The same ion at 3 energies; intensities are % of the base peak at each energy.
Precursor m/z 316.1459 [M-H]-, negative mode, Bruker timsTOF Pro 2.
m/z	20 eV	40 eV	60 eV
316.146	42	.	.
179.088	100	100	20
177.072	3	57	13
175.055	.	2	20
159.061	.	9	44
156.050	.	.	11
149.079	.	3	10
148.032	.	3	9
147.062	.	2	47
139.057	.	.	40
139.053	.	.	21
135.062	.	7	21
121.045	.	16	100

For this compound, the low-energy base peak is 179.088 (C11H12FO-) and the high-energy base peak is 121.045 (C8H6F-).
Fragments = 179.088 C11H12FO-, 177.072 C11H10FO-, 159.061 C11H8F-, 149.079 C10H10F-, 147.062 C10H8F-, 135.062 C9H8F-, 121.045 C8H6F-
Formula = C17H20FN3O2
Smiles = c1(C2(C(=O)Nc3cnn(CC)c3)CCOCC2)cccc(F)c1
